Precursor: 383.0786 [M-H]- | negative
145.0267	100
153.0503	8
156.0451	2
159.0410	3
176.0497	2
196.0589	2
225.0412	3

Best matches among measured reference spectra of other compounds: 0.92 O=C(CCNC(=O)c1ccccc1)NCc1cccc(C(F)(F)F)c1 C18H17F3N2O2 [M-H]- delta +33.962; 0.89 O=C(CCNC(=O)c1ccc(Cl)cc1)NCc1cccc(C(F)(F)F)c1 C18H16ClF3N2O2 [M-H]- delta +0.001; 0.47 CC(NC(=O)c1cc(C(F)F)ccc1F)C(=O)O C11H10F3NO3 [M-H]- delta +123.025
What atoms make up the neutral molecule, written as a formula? C18H16ClF3N2O2
Can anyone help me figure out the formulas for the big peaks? 145.0267 C7H4F3-
Inferred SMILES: O=C(CCNC(=O)c1ccccc1Cl)NCc1cccc(C(F)(F)F)c1
Which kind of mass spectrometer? Bruker timsTOF Pro 2
CE: 60 eV
Collision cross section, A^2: 185.0
